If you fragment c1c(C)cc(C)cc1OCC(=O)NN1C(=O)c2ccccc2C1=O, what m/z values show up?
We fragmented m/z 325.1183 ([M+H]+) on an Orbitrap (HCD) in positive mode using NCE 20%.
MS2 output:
135.0804 , 14 | 163.0502 , 4 | 163.0754 , 10 | 175.0503 , 58 | 247.0866 , 4 | 325.1166 , 100
